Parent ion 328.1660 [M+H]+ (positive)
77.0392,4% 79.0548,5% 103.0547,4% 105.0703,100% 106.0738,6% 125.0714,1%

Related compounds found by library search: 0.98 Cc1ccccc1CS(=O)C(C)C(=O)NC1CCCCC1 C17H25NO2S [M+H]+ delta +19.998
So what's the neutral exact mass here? 327.1583
Formula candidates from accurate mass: C18H21N3O3 (+1.3 ppm), C12H27Cl2N5O (-1.7 ppm), C16H18FN7 (-6.3 ppm), C11H26FN5OS2 (+7.5 ppm), C14H17N9O (+9.5 ppm); 36 CHNOPSFCl formulas within 10 ppm
MolecularFormula: C18H21N3O3
Main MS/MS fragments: 105.0703 C8H9+; 103.0547 C8H7+; 79.0548 C6H7+; 77.0392 C6H5+
Translate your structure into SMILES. n1oc(C)cc1CNC(=O)C1CCC(=O)N1Cc1ccc(C)cc1
Instrument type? Bruker timsTOF Pro 2
Energy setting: 40 eV
CCS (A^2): 178.6
